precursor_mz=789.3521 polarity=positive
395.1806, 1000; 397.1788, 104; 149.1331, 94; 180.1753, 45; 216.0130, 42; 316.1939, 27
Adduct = [2M+H]+
Neutral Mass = 394.1726
Formula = C20H27FN2O3S
Fragments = 216.0130 C8H7FNO3S+; 180.1753 C12H22N+
Smiles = CN(CC12CC3CC(CC(C3)C1)C2)C(=O)c1cc(F)ccc1NS(C)(=O)=O
Instrument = Bruker timsTOF Pro 2
Collision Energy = 20/40/60 eV combined
Ccs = 263.8
